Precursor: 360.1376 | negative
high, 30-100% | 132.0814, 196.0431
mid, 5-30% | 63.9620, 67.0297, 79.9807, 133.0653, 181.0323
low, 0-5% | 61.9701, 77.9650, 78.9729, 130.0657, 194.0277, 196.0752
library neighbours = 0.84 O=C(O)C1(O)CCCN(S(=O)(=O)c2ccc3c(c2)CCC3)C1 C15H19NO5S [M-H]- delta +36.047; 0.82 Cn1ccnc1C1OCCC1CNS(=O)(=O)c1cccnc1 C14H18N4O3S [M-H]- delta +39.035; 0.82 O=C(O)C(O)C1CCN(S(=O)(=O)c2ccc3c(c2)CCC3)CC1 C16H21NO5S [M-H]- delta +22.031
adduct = [M-H]-
formula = C18H23N3O3S
precursor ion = C18H22N3O3S-
fragments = 196.0431 C9H10NO2S-, 132.0814 C9H10N-, 67.0297 C3H3N2-
groups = alcohol; sulfonamide; benzene ring; pyrazole
smiles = O=S(=O)(NC1CC(Cn2cccn2)CC1O)c1cccc(C2CC2)c1
instrument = Orbitrap ID-X
collision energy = NCE 60
